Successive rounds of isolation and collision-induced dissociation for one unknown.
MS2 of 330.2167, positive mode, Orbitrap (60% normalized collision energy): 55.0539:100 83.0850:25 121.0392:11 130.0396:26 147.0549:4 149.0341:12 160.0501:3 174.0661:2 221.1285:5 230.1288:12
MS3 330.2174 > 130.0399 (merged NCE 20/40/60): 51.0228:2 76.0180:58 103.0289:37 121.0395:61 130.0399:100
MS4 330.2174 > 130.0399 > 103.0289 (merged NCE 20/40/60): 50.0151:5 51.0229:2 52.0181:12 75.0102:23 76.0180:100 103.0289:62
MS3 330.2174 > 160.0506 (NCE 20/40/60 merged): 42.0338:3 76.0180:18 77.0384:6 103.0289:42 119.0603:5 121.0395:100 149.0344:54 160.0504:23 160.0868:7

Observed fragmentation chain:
C19H28N3O2+ -(C12H24O2)-> C7H4N3+ -(CHN)-> C6H3N2+
C19H28N3O2+ -(C11H22O)-> C8H6N3O+
- Which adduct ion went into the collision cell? [M+H]+
- Best-fit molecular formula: C19H27N3O2
- Which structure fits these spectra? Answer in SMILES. CC(C)CC1COC(c2cccc(C3=NC(CC(C)C)CO3)n2)=N1
